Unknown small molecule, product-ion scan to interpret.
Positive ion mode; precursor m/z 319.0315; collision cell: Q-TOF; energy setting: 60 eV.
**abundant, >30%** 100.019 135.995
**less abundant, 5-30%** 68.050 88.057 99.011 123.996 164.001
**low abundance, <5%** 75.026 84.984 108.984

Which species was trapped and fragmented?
[M+H]+
Which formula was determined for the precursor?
C12H13ClFN2O3S+
Interpreted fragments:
135.995 C7H3ClN+; 108.984 C6H2Cl+; 88.057 C4H7FN+; 68.050 C4H6N+
Assignment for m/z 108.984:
C6H2Cl+
Molecular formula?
C12H12ClFN2O3S
What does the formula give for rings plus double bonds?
7
Canonical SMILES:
C1(CO)CC(F)CN1S(=O)(=O)c1ccc(C#N)cc1Cl
Compound:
3-chloro-4-{[(2S,4S)-4-fluoro-2-(hydroxymethyl)pyrrolidin-1-yl]sulfonyl}benzonitrile
